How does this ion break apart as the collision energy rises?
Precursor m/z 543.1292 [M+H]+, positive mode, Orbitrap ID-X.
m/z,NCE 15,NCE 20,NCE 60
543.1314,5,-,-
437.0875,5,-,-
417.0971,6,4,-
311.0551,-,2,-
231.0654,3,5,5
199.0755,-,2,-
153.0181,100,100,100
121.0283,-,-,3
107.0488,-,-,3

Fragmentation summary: 153.0181 C7H5O4+. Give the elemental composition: C30H22O10. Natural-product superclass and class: Shikimates and Phenylpropanoids / Flavonoids. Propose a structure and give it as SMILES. O=C1c2c(O)cc(O)cc2OC(c2ccc(O)cc2)C1C1C(=O)c2c(O)cc(O)cc2OC1c1ccc(O)cc1. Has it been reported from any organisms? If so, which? Stellera chamaejasme, Wikstroemia sikokiana, Diphysa robinioides, Diphysa americana and others.
